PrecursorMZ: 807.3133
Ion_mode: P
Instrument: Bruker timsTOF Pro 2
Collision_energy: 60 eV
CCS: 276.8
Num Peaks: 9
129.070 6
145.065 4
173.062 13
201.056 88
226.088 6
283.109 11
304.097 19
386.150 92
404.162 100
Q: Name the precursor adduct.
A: [2M+H]+
Q: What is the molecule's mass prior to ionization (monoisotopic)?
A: 403.1532
Q: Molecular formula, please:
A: C23H21N3O4
Q: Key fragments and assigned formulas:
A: 404.162 C23H22N3O4+; 386.150 C23H20N3O3+; 201.056 C12H9O3+; 145.065 C10H9O+; 129.070 C10H9+
Q: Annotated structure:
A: Cc1ccc2c(=O)cc(C(=O)Nc3c(C)n(C)n(-c4ccccc4)c3=O)oc2c1C
Q: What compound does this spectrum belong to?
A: N-(1,5-dimethyl-3-oxo-2-phenyl-2,3-dihydro-1H-pyrazol-4-yl)-7,8-dimethyl-4-oxo-4H-chromene-2-carboxamide
